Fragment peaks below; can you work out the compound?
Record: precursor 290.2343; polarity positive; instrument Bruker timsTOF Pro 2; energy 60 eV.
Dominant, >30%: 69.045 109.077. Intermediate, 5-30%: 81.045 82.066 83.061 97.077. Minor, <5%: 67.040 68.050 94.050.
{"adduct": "[M+H]+", "formula": "C16H27N5", "smiles": "CCn1nccc1CNC(C)c1cn(C(C)(C)C)nc1C"}
